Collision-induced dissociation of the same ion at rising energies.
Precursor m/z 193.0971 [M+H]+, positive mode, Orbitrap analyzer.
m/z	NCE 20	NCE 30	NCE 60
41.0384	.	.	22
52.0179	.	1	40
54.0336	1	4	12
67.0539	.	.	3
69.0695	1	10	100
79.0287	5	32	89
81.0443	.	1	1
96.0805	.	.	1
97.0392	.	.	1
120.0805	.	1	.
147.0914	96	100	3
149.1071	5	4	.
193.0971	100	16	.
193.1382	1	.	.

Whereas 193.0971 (C10H13N2O2+) is the most intense fragment under gentle conditions, 69.0695 (C5H9+) prevails under harsh ones.
Assign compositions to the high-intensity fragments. 147.0914 C9H11N2+, 79.0287 C4H3N2+, 69.0695 C5H9+, 41.0384 C3H5+. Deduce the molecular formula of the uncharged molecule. C10H12N2O2. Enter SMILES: O=C(O)c1ccnc(C2CCCC2)n1.
